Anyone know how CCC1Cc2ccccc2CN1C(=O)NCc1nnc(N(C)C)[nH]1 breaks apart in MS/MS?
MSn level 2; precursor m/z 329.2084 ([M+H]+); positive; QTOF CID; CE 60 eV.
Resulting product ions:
- BIG PEAKS: 145.102 [C11H13+]; 130.078 [C10H10+]; 125.083 [C5H9N4+]; 117.071 [C9H9+]; 115.055 [C9H7+]; 105.071 [C8H9+]; 91.055 [C7H7+]; 71.061 [C3H7N2+]
- MID-SIZE PEAKS: 146.060 [C9H8NO+]; 143.087 [C11H11+]; 129.071 [C10H9+]; 128.062 [C10H8+]; 116.063 [C9H8+]; 103.055 [C8H7+]; 79.055 [C6H7+]; 77.039 [C6H5+]
- SMALL PEAKS: 127.055 [C10H7+]; 119.049; 118.066 [C8H8N+]; 70.066 [C4H8N+]
